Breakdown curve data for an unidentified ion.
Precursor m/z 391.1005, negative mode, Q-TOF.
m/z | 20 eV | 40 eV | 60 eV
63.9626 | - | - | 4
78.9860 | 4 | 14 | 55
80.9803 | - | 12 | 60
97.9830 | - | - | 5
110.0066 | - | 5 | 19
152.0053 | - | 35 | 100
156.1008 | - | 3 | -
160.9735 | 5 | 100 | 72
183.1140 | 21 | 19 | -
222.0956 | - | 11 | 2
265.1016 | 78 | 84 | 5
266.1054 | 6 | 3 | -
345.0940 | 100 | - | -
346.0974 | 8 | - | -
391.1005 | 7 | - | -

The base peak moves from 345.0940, C14H21N2O4S2-, at the lowest energy to 152.0053, C6H4N2OS-, at the highest.
ADDUCT: [M+HCOO]-
FORMULA: C14H22N2O4S2
SMILES: COCC1(CNC(=O)NCc2ccc(S(C)(=O)=O)s2)CCC1
